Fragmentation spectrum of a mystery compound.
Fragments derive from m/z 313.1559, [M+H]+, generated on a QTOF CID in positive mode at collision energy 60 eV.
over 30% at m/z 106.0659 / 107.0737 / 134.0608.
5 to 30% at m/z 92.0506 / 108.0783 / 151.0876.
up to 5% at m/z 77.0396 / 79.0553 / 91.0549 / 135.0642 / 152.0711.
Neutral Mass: 312.1474
Diagnostic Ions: 77.0396 = phenyl
Formula: C18H20N2O3
Rdbe: 10
Name: 2-[2-(6-methylpyridin-3-yl)acetamido]-2-phenylbutanoic acid
Smiles: CCC(NC(=O)Cc1ccc(C)nc1)(C(=O)O)c1ccccc1
